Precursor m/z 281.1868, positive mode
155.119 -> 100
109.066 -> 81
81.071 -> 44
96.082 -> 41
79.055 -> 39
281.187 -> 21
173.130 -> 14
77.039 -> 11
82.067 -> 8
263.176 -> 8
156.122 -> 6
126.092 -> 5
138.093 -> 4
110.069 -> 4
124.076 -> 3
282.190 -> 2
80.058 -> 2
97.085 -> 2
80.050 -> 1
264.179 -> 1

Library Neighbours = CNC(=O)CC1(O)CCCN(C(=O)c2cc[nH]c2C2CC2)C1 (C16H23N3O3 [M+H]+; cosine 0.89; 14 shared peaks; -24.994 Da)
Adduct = [M+H]+
Neutral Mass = 280.1787
Formula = C15H24N2O3
Fragments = 155.119 C8H15N2O+, 109.066 C7H9O+, 96.082 C6H10N+, 81.071 C6H9+, 79.055 C6H7+
Name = 2-[1-(2-cyclobutylidenepropanoyl)-3-hydroxypiperidin-3-yl]-N-methylacetamide
Smiles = C1CCN(C(=O)C(C)=C2CCC2)CC1(O)CC(=O)NC
Instrument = Bruker timsTOF Pro 2
Collision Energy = 20/40/60 eV combined
Ccs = 165.0
